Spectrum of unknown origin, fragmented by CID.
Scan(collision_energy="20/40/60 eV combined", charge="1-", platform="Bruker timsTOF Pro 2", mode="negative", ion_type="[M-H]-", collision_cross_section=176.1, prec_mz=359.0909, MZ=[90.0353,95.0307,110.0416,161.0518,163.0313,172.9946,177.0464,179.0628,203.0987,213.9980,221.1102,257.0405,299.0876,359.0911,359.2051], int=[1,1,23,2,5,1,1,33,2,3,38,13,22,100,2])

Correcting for [M-H]-, the parent compound comes out at 359.0909 + 1.0073 = 360.0982 Da.
Of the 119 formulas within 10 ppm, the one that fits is C15H21FN2O3S2 (+1.1 ppm, RDBE 6).
Annotated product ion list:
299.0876 C13H16FN2O3S-, loss of C2H4S
257.0405 C10H10FN2O3S-, loss of C5H10S
221.1102 C12H14FN2O-, loss of C3H6O2S2
179.0628 C9H8FN2O-, loss of C6H12O2S2
110.0416 C6H5FN-, loss of C9H15NO3S2
Portions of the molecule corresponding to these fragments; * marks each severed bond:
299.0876 *C(CN(*)C(=O)c1cc(F)ccc1NS(C)(=O)=O)C(C)C
110.0416 *Nc1ccc(F)cc1*
Here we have N-{4-fluoro-2-[2-(propan-2-yl)thiomorpholine-4-carbonyl]phenyl}methanesulfonamide, C15H21FN2O3S2, whose SMILES is C(C)(C)C1CN(C(=O)c2cc(F)ccc2NS(C)(=O)=O)CCS1.
